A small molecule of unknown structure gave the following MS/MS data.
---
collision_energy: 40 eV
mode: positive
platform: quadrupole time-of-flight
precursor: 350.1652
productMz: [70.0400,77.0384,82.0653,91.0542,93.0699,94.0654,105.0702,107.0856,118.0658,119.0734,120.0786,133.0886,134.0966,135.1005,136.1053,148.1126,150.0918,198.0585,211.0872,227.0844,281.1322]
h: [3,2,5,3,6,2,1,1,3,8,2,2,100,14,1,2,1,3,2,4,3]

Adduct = [M+H]+
Formula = C16H23N5O2S
Smiles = n1(C2CCN(S(=O)(=O)c3ccc(C)c(N(C)C)c3)CC2)cncn1
